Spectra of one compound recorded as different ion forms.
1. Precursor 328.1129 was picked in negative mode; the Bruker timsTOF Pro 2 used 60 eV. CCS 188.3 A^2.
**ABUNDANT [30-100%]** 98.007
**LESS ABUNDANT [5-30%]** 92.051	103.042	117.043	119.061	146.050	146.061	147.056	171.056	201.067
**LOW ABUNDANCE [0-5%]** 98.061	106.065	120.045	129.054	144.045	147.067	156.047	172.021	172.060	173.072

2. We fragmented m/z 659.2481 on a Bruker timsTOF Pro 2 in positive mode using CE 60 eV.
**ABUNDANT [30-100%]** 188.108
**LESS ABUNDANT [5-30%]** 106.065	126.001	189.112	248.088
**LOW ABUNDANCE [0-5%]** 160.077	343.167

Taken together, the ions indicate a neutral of 329.1202 from 328.1129 as [M-H]-; 329.1204 from 659.2481 as [2M+H]+.
{"formula": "C17H19N3O2S", "fragments": "from the [M-H]- precursor, 201.067 C11H9N2O2-, 147.056 C8H7N2O-, 146.061 C9H8NO-, 119.061 C7H7N2-, 98.007 C4H4NS-", "smiles": "C1CC(C(=O)Nc2cccc(CNC(=O)c3cnc(C)s3)c2)C1"}
